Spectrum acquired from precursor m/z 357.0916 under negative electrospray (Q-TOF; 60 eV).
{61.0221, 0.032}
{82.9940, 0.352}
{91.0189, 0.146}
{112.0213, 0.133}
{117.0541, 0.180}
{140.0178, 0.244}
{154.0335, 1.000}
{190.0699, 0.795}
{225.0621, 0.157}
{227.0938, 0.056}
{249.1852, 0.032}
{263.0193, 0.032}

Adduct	[M-H]-
Formula	C18H18N2O4S
Groups	carboxylic acid, amide, benzene ring, thiophene
Smiles	CC(=O)NCc1ccc(C(=O)N2Cc3ccccc3CC2C(=O)O)s1
